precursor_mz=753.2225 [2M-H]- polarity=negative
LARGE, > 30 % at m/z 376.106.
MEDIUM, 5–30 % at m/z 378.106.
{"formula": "C18H20ClN3O4", "instrument": "Bruker timsTOF Pro 2", "collision_energy": "20 eV", "ccs": "267.5"}
